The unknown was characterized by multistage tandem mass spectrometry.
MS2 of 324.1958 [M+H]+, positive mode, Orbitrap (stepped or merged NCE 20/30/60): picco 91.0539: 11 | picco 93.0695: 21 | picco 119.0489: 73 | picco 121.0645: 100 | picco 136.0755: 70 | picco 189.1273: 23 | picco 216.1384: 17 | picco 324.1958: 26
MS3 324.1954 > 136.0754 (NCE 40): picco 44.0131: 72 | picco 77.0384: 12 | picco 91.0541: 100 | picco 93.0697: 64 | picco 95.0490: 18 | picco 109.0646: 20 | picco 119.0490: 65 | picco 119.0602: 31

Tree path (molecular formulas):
C21H26NO2+ -(C13H16O)-> C8H10NO+
Question: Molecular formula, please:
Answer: C21H25NO2
Question: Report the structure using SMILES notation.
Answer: COc1ccc(C2(CNC(=O)c3ccc(C)cc3)CCCC2)cc1
Question: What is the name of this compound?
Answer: N-((1-(4-methoxyphenyl)cyclopentyl)methyl)-4-methylbenzamide
